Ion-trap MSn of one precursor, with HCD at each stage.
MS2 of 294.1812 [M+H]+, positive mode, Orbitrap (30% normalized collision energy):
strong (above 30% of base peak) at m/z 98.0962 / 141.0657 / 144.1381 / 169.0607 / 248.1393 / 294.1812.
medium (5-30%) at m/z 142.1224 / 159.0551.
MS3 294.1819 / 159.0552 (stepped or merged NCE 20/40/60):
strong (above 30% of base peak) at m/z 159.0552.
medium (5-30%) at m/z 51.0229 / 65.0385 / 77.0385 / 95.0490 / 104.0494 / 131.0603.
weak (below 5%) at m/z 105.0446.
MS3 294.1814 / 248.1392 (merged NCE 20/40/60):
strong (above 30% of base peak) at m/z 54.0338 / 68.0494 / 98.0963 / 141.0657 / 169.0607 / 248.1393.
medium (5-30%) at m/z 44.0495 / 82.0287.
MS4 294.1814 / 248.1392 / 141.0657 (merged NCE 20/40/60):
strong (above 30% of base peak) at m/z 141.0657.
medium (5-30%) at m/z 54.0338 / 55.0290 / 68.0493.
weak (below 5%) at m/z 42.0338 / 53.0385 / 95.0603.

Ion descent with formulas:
C15H24N3O3+, minus C2H6O gives C13H18N3O2+
Empirical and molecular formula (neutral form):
C15H23N3O3
Structure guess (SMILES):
CCOCC1CCCN(C(=O)c2nc(C)c(C)[nH]c2=O)C1
